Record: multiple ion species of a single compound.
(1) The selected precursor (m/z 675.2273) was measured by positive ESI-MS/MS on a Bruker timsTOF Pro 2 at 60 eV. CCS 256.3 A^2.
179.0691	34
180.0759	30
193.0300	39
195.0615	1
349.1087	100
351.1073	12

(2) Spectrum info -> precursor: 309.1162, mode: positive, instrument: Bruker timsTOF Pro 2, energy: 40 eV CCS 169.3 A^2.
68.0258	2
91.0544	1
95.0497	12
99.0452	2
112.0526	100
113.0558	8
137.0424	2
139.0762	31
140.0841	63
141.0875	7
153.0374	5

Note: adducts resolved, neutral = 326.1190 from 675.2273 as [2M+Na]+; 326.1195 from 309.1162 as [M+H-H2O]+.
Candidate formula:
C16H22O5S
Assign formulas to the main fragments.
from the [M+H-H2O]+ precursor, 153.0374 C8H9OS+, 140.0841 C8H12O2+, 139.0762 C8H11O2+, 112.0526 C6H8O2+, 95.0497 C6H7O+
Predicted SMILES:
Cc1ccc(S(=O)(=O)C2(C(=O)OCCO)CCCC2)cc1C
